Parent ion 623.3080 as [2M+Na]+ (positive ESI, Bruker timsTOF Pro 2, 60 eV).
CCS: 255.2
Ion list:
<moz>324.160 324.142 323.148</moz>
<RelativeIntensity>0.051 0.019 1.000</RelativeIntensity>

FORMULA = C16H20N4O2
